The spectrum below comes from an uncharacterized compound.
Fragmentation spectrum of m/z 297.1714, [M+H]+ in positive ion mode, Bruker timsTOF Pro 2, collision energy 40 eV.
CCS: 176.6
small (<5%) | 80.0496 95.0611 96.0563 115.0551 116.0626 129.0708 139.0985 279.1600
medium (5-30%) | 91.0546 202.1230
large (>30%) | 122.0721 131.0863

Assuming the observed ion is [M+H]+, M is 297.1714 - 1.0073 = 296.1641 Da.
Elemental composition C17H20N4O (+1.4 ppm, RDBE 10), picked from 20 formulas within 10 ppm.
With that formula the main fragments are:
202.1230 C13H16NO+, loss of C4H5N3
131.0863 C10H11+, loss of C7H10N4O
122.0721 C6H8N3+, loss of C11H13NO
116.0626 C9H8+, loss of C8H13N4O
91.0546 C7H7+, loss of C10H14N4O; benzyl/tropylium
Fragment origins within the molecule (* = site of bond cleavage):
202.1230 *CCNC(=O)Cc1ccc2c(c1)CCC2
131.0863 *Cc1ccc2c(c1)CCC2
122.0721 *CCNc1ncccn1
116.0626 *c1ccc2c(c1)CCC2
Identified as c1(NCCNC(=O)Cc2ccc3c(c2)CCC3)ncccn1 (molecular formula C17H20N4O).
